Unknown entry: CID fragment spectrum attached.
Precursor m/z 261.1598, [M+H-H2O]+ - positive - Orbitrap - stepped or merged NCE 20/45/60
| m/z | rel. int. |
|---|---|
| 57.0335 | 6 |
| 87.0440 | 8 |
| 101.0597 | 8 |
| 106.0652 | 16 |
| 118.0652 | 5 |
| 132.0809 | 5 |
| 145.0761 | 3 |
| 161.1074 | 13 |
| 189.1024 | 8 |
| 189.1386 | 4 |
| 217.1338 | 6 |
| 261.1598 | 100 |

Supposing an [M+H-H2O]+ ion, M works out to 261.1598 + 17.0033 = 278.1631 Da.
Considering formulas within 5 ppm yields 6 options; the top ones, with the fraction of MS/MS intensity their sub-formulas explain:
C15H22N2O3 +0.2 ppm, 100%
C8H22N8OS -2.3 ppm, 19%
C10H23ClN6O +3.2 ppm, 8%
C9H23N6O2P +3.9 ppm, 65%
C12H23FN2O4 -3.9 ppm, 27%
The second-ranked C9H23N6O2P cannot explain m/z 87.0440, whereas C15H22N2O3 assigns it as C4H7O2+.
Given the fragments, C15H22N2O3 is the most plausible formula (+0.2 ppm; RDBE 6).
Peak-by-peak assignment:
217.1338 C13H17N2O+, loss of C2H4O
189.1024 C11H13N2O+, loss of C4H8O
161.1074 C10H13N2+, loss of C5H8O2
132.0809 C9H10N+, loss of C6H11NO2
118.0652 C8H8N+, loss of C7H13NO2
106.0652 C7H8N+, loss of C8H13NO2
101.0597 C5H9O2+, loss of C10H12N2
87.0440 C4H7O2+, loss of C11H14N2
57.0335 C3H5O+, loss of C12H16N2O
The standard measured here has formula C15H22N2O3 and structure N(CC)Cc1ccccc1NC(=O)C1OCCOC1C.
